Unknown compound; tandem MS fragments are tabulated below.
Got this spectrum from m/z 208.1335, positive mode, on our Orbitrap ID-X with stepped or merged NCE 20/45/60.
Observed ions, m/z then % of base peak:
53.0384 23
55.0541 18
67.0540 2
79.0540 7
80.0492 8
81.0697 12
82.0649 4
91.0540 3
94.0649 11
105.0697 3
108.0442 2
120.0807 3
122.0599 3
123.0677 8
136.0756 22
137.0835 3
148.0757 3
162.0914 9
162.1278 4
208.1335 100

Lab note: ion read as [M+H]+, so M = 208.1335 - 1.0073 = 207.1262 Da.
Note: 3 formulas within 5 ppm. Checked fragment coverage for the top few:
C12H17NO2 +1.4 ppm, 100%
C5H17N7S -1.9 ppm, 32%
C9H18FNO3 -4.1 ppm, 12%
Fragment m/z 136.0756 (C8H10NO+) is derivable from C12H17NO2 only; C5H17N7S lacks the atoms for it.
C12H17NO2 accounts for the largest share of fragment intensity and is selected (+1.4 ppm, RDBE 5).
Diagnostic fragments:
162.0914 C10H12NO+, loss of C2H6O
136.0756 C8H10NO+, loss of C4H8O
123.0677 C7H9NO+, loss of C5H9O
94.0649 C6H8N+, loss of C6H10O2
82.0649 C5H8N+, loss of C7H10O2
81.0697 C6H9+, loss of C6H9NO2
80.0492 C5H6N+, loss of C7H12O2
55.0541 C4H7+, loss of C8H11NO2
53.0384 C4H5+, loss of C8H13NO2
Explained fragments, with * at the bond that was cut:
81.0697 *C1CCCCC1
Class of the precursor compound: Organoheterocyclic compounds > Pyridines and derivatives > Hydropyridines
Taken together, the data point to Ciclopirox (C12H17NO2; Cc1cc(C2CCCCC2)n(O)c(=O)c1).
